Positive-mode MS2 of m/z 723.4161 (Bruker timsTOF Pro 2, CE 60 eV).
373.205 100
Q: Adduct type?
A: [2M+Na]+
Q: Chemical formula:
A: C18H30N4OS
Q: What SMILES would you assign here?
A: CN(c1nc(CN2CCCCC2C(=O)NC(C)(C)C)cs1)C1CC1
Q: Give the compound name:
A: N-tert-butyl-1-({2-[cyclopropyl(methyl)amino]-1,3-thiazol-4-yl}methyl)piperidine-2-carboxamide
